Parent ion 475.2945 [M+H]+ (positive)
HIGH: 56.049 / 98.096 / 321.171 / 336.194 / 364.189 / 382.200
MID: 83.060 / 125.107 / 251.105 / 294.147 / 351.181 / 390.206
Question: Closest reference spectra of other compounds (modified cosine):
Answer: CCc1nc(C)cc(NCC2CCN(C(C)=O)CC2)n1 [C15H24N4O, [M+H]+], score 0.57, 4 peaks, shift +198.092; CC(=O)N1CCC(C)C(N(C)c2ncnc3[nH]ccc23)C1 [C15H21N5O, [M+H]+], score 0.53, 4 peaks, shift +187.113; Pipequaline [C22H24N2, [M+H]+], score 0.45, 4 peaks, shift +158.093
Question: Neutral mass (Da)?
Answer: 474.2856
Question: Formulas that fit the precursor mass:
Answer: C25H47ClN2S2 (+0.6 ppm), C15H42N10O3S2 (-2.2 ppm), C21H45F2N2O3PS (+3.3 ppm), C26H34N8O (+3.5 ppm), C24H44Cl2N4O (-4.2 ppm); 52 CHNOPSFCl formulas within 5 ppm
Question: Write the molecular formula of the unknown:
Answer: C26H34N8O
Question: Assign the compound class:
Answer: Diazinanes / Piperazines
Question: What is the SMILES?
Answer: CC(C)N1CCN(c2ccc(Nc3ncc4cc5n(c4n3)C3(CCCCC3)CNC5=O)nc2)CC1
Question: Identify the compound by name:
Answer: Lerociclib
Question: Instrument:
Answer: Orbitrap ID-X
Question: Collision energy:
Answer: NCE 60
